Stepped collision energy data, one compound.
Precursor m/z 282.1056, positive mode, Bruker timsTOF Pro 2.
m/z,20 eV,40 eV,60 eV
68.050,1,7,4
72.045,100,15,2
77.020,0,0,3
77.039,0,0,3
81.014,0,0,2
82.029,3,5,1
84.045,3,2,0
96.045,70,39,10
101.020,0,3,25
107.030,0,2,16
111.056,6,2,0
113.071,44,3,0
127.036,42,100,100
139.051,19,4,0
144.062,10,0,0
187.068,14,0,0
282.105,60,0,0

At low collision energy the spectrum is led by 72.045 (C3H6NO+); at high energy, 127.036 (C7H5F2+) takes over.
Precursor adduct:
[M+H]+
Which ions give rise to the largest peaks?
187.068 C8H9F2N2O+; 139.051 C6H7N2O2+; 127.036 C7H5F2+; 113.071 C5H9N2O+; 107.030 C7H4F+; 96.045 C5H6NO+; 72.045 C3H6NO+
What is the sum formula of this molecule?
C13H13F2N3O2
Chemical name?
1-[(2,5-difluorophenyl)methyl]-3-[(3-methyl-1,2-oxazol-5-yl)methyl]urea
Translate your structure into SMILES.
Cc1cc(CNC(=O)NCc2cc(F)ccc2F)on1
